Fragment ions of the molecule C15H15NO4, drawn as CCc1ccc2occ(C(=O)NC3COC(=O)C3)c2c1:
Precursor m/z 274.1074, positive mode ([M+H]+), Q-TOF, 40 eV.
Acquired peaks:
major (30-100%): 85.029 [C4H5O2+], 159.081, 173.061 [C11H9O2+], 186.092 [C12H12NO+] | moderate (5-30%): 91.055 [C7H7+], 119.050 [C8H7O+], 119.086 [C9H11+], 172.076 [C11H10NO+]
Ion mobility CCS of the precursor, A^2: 161.4
